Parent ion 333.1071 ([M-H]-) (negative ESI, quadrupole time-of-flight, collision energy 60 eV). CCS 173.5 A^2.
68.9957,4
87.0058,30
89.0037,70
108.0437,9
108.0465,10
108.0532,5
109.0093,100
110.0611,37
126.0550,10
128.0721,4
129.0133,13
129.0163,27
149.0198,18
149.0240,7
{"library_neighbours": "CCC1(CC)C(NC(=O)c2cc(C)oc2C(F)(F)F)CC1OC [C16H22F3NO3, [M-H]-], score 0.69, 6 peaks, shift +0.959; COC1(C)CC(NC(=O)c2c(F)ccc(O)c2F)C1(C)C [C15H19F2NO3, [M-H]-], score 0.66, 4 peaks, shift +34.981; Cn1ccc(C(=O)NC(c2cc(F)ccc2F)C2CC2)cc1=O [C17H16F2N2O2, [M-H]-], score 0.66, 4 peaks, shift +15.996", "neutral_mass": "334.1140", "formula": "C14H17F3N2O4", "precursor_ion": "C14H16F3N2O4-", "fragments": "149.0240 C8H5O3-, 128.0721 C6H10NO2-, 126.0550 C6H8NO2-, 110.0611 C6H8NO-, 109.0093 C6H2FO-, 108.0437 C6H6NO-, 89.0037 C6HO-, 68.9957 CF3-", "rdbe": "6", "smiles": "Cc1cc(C(=O)NCC2(C(N)=O)CCOCC2)c(C(F)(F)F)o1"}
